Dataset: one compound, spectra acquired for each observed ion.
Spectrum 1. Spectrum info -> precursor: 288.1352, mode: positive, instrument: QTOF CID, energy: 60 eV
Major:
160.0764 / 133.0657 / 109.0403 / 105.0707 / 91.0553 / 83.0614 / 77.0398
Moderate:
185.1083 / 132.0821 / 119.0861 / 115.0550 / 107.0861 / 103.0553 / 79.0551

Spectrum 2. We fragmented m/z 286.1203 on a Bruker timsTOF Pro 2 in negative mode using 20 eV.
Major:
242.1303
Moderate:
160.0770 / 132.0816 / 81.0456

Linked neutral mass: 287.1279 from 288.1352 as [M+H]+, 287.1276 from 286.1203 as [M-H]-
{"formula": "C15H17N3O3", "fragments": "from the [M-H]- precursor, 242.1303 C14H16N3O-, 160.0770 C10H10NO-, 132.0816 C9H10N-, 81.0456 C4H5N2-", "smiles": "C(=O)(NC(C(=O)O)c1cc(C)cc(C)c1)c1ccnn1C"}
